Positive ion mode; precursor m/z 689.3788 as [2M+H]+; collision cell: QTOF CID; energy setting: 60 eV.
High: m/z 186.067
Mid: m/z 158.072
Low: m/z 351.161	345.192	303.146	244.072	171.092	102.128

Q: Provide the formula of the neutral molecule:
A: C18H24N4O3
Q: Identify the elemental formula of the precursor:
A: C36H49N8O6+
Q: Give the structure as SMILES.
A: Cc1nc(-c2cccc(C(=O)OCC(=O)N(C(C)C)C(C)C)c2)n[nH]1
